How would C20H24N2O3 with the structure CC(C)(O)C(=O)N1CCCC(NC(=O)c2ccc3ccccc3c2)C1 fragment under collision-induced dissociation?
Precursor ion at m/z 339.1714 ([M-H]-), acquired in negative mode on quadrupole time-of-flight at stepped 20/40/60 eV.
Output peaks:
ProductMz | INTENSITY (%) | label
127.055 | 8 | C10H7-
170.061 | 4 | C11H8NO-
253.134 | 100 | C16H17N2O-
254.142 | 4 | C16H18N2O-
281.129 | 30 | C17H17N2O2-
339.172 | 19 | C20H23N2O3-
Collision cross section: 208.0
